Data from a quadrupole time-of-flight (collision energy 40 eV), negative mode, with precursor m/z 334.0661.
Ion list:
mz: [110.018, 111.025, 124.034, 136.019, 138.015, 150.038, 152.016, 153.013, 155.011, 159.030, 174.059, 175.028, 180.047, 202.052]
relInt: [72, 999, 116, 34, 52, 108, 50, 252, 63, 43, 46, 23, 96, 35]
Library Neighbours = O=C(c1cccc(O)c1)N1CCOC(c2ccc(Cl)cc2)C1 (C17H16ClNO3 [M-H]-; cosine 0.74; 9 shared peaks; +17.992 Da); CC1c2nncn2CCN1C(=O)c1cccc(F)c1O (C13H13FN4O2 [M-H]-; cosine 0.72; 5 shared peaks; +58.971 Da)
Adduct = [M-H]-
Formula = C17H15ClFNO3
Smiles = O=C(c1c(O)cccc1F)N1CCOC(c2ccccc2Cl)C1
